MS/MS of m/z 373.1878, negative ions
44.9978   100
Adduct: [M+HCOO]-
Candidate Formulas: C18H24N4O2 (-1.0 ppm), C9H26FN8O2P (-1.3 ppm), C15H30F2O3S (+3.7 ppm), C12H30Cl2N6 (-4.0 ppm); 16 CHNOPSFCl formulas within 5 ppm
Formula: C18H24N4O2
Smiles: c12ccccn1ncc2CNC(=O)NC1CCOC2(CCCC2)C1
Instrument: Orbitrap ID-X
Collision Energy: 20% (normalized)
